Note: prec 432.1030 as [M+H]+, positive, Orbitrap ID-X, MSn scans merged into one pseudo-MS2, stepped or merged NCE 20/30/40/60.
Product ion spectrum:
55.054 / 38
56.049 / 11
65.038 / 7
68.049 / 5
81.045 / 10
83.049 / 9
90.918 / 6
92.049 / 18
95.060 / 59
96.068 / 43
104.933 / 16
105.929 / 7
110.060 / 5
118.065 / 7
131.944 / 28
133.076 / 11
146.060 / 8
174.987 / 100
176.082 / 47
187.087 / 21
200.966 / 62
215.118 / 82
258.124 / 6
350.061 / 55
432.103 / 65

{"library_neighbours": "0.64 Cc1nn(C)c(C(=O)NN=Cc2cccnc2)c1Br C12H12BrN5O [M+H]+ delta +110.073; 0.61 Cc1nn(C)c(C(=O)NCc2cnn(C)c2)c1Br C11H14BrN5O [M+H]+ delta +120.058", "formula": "C19H22BrN5O2", "fragments": "350.061 C14H17BrN5O+; 215.118 C13H15N2O+; 200.966 C6H6BrN2O+; 174.987 C5H8BrN2+; 95.060 C5H7N2+", "smiles": "CC(=NNC(=O)c1c(Br)c(C)nn1C)c1cccc(NC(=O)C2CCC2)c1"}
